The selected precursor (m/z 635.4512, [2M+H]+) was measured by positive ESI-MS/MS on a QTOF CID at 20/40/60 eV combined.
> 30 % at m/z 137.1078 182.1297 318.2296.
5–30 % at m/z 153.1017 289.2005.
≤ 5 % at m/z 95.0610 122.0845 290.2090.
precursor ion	C34H55N10O2+
formula	C17H27N5O
rdbe	7
groups	secondary amine, pyrazole
smiles	Cn1nccc1C1OCCC1CNCc1c[nH]nc1C(C)(C)C
name	[(3-tert-butyl-1H-pyrazol-4-yl)methyl]({[(2R,3S)-2-(1-methyl-1H-pyrazol-5-yl)oxolan-3-yl]methyl})amine
